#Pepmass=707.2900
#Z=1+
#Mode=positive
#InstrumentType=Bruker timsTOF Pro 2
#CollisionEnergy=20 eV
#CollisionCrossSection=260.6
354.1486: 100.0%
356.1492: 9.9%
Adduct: [2M+H]+
Formula: C16H23N3O4S
